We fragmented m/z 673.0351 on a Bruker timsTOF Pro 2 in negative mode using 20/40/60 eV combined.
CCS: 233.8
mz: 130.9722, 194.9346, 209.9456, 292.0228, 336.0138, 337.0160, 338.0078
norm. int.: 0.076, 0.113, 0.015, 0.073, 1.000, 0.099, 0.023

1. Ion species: [2M-H]-
2. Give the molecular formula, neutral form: C12H16ClNO4S2
3. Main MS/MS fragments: 336.0138 C12H15ClNO4S2-; 194.9346 C5H4ClO2S2-; 130.9722 C5H4ClS-
4. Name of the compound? 1-[(5-chloro-4-methylthiophen-2-yl)sulfonyl]-3-methylpiperidine-4-carboxylic acid
5. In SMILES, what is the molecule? N1(S(=O)(=O)c2cc(C)c(Cl)s2)CCC(C(=O)O)C(C)C1
